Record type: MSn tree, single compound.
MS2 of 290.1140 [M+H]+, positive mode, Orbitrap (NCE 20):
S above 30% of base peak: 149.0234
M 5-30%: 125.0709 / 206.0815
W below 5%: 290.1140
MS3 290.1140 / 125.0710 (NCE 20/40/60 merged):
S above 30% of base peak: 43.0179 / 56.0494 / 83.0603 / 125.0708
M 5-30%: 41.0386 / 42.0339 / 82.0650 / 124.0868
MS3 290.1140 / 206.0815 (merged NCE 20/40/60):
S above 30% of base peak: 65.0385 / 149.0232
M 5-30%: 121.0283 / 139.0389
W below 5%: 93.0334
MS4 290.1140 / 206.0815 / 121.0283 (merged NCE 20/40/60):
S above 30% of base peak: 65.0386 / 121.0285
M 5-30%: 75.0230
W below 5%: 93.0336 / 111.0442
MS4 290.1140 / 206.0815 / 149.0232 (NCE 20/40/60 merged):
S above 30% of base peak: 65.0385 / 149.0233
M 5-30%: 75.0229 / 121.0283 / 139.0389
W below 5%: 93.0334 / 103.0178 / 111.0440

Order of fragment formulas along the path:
C14H16N3O4+, minus C8H7NO3 gives C6H9N2O+
C14H16N3O4+, minus C3H4N2O gives C11H12NO3+, minus C4H7NO gives C7H5O2+
C14H16N3O4+, minus C3H4N2O gives C11H12NO3+, minus C3H7N gives C8H5O3+
1. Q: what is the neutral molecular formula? C14H15N3O4
2. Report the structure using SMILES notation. CCC(NC(=O)c1cccc(C(=O)O)c1)c1noc(C)n1
